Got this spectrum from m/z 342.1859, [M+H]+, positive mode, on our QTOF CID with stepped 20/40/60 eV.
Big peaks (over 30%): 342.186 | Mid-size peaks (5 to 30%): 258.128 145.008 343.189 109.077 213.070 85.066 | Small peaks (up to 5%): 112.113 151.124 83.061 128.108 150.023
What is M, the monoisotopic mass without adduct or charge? 341.1773. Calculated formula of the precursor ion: C16H28N3O3S+. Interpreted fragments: 258.128 C11H20N3O2S+; 213.070 C9H13N2O2S+; 151.124 C9H15N2+; 145.008 C4H5N2O2S+; 112.113 C7H14N+; 109.077 C6H9N2+; 85.066 C5H9O+; 83.061 C4H7N2+. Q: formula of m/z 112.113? C7H14N+. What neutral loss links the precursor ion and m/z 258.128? C5H8O. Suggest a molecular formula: C16H27N3O3S. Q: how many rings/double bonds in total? 5. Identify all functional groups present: sulfonamide; pyrazole. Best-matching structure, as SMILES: CCN(C1CCCOC1)S(=O)(=O)c1cn(C)nc1C1CCCC1.
